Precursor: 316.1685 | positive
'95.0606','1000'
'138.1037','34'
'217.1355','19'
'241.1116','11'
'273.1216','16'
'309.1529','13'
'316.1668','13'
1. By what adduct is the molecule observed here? [M+H]+
2. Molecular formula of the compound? C15H18FN7
3. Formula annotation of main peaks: 138.1037 C7H12N3+; 95.0606 C5H7N2+
4. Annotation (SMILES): Cc1ccc(F)c(-n2nnnc2CN(C)Cc2cnn(C)c2)c1
5. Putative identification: {[1-(2-fluoro-5-methylphenyl)-1H-1,2,3,4-tetrazol-5-yl]methyl}(methyl)[(1-methyl-1H-pyrazol-4-yl)methyl]amine
6. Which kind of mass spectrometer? Bruker timsTOF Pro 2
7. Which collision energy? 20 eV
8. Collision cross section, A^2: 175.1
